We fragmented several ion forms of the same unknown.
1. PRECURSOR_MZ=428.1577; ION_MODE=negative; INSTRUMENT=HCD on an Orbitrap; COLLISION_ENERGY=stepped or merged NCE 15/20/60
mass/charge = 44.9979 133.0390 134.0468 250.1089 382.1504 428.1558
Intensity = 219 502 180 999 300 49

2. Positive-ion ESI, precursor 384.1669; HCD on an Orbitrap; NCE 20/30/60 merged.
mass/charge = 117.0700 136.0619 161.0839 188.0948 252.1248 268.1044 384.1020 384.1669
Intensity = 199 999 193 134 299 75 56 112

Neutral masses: 383.1595 from 428.1577 as [M+HCOO]-, 383.1596 from 384.1669 as [M+H]+.
FORMULA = C19H21N5O4
FRAGMENTS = from the [M+HCOO]- precursor, 382.1504 C19H20N5O4-, 134.0468 C5H4N5-, 133.0390 C5H3N5-
CLASS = Nucleosides, nucleotides, and analogues / Purine nucleosides
SMILES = OCC1OC(n2cnc3c(NC4CCc5ccccc54)ncnc32)C(O)C1O
